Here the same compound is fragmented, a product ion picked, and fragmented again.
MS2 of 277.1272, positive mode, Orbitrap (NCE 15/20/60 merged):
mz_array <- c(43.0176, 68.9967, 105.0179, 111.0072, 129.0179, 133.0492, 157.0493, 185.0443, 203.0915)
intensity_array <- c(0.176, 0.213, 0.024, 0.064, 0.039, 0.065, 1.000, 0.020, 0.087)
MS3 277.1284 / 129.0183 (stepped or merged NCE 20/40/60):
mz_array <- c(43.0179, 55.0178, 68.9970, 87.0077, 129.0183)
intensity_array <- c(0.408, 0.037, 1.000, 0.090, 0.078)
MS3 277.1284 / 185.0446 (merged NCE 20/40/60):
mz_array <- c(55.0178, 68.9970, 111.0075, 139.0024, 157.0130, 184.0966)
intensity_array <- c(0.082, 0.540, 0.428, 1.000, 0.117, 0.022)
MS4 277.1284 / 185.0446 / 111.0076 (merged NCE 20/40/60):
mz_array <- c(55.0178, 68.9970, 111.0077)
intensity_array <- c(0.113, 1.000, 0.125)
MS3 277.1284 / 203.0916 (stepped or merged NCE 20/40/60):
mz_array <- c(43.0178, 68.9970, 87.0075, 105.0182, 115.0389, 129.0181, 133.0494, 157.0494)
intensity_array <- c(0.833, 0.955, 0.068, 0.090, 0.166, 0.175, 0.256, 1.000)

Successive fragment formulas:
C12H21O7+, minus C7H16O3 gives C5H5O4+
C12H21O7+, minus C4H12O2 gives C8H9O5+, minus C3H6O2 gives C5H3O3+
C12H21O7+, minus C3H6O2 gives C9H15O5+
Q: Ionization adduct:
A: [M+H]+
Q: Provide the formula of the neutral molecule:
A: C12H20O7
Q: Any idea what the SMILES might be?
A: CCOC(=O)CC(O)(CC(=O)OCC)C(=O)OCC
Q: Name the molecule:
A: Triethyl
